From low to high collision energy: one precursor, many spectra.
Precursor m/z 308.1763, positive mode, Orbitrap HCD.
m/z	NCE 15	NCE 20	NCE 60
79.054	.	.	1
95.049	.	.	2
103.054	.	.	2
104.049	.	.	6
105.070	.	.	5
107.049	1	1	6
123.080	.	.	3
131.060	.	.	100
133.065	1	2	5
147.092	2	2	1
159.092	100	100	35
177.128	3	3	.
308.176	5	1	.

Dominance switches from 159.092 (C10H11N2+) to 131.060 (C8H7N2+) across the collision energy range.
1. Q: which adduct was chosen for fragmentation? [M+H]+
2. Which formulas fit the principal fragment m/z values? 159.092 C10H11N2+, 131.060 C8H7N2+
3. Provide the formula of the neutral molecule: C19H21N3O
4. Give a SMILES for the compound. CCn1nc(CNC(=O)c2cc(C)cc(C)c2)c2ccccc21
